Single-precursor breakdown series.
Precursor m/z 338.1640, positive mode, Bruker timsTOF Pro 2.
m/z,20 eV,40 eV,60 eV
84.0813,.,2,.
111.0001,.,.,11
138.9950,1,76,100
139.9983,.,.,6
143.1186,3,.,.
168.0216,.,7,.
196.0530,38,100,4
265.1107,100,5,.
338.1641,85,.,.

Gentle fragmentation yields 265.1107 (C14H18ClN2O+) as the main ion, while stronger fragmentation makes 138.9950 (C7H4ClO+) the main ion.
- Which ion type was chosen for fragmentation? [M+H]+
- Which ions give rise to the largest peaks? 265.1107 C14H18ClN2O+; 196.0530 C10H11ClNO+; 138.9950 C7H4ClO+; 111.0001 C6H4Cl+
- Determine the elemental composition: C17H24ClN3O2
- Enter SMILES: CN(C)C(=O)C1CCCN1CCCNC(=O)c1ccccc1Cl
